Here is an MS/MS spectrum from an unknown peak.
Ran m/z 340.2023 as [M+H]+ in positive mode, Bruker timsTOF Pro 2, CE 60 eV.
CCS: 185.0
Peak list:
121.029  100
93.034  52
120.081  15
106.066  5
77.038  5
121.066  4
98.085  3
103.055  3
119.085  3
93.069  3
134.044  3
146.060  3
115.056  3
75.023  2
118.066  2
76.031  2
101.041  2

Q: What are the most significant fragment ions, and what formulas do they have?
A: 121.029 C7H5O2+; 120.081 C8H10N+; 106.066 C7H8N+; 93.034 C6H5O+; 77.038 C6H5+
Q: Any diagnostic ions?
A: 77.038 = phenyl
Q: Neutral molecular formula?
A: C20H25N3O2
Q: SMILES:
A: CN1CCN(CCc2ccc(NC(=O)c3cccc(O)c3)cc2)CC1
